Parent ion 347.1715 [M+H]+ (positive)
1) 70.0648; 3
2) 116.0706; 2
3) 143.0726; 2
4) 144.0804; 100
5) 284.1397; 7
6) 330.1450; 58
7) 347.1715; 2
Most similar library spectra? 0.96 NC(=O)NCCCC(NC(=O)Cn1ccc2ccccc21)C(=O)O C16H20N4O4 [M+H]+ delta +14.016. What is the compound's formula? C17H22N4O4. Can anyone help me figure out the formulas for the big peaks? 330.1450 C17H20N3O4+; 284.1397 C16H18N3O2+; 144.0804 C10H10N+. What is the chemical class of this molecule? Amino acids, peptides, and analogues. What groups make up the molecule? carboxylic acid; amide; urea; benzene ring; indole. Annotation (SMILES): Cc1cccc2c1ccn2CC(=O)NC(CCCNC(N)=O)C(=O)O. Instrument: Orbitrap ID-X. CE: merged NCE 15/20/60.
